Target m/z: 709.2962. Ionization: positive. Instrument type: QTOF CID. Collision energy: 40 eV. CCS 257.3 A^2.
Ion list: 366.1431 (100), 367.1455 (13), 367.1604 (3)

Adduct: [2M+Na]+
Formula: C18H21N3O4
Fragments: 366.1431 C18H21N3NaO4+
Smiles: O1COc2ccc(CN(C)C(=O)C3CCOC3c3nccn3C)cc21
